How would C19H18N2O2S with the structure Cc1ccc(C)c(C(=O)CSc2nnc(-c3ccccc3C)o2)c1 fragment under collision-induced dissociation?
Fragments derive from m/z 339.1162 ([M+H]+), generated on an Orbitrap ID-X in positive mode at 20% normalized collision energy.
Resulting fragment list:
above 30% of base peak: 133.065 [C9H9O+],159.055 [C9H7N2O+],339.116 [C19H19N2O2S+]. 5-30%: 147.080 [C10H11O+],151.058 [C9H11S+],173.071. below 5%: 116.049,117.070 [C9H9+],118.065,119.049 [C8H7O+],170.027,179.053 [C10H11OS+],222.128.
